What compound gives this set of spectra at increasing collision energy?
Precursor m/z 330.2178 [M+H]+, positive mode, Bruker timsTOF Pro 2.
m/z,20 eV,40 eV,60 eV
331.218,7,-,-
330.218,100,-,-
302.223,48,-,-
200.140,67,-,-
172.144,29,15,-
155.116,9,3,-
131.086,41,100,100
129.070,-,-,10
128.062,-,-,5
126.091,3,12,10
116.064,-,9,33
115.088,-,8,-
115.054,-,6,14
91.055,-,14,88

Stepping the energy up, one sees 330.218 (C19H28N3O2+) lose its lead to 131.086 (C10H11+).
FRAGMENTS	302.223 C18H28N3O+; 200.140 C9H18N3O2+; 172.144 C8H18N3O+; 131.086 C10H11+; 129.070 C10H9+; 126.091 C7H12NO+; 116.064 C9H8+; 115.054 C9H7+
FORMULA	C19H27N3O2
SMILES	CN1CCN(CC(=O)NC2CCCc3ccccc32)C(C)(C)C1=O
NAME	N-(1,2,3,4-tetrahydronaphthalen-1-yl)-2-(2,2,4-trimethyl-3-oxopiperazin-1-yl)acetamide
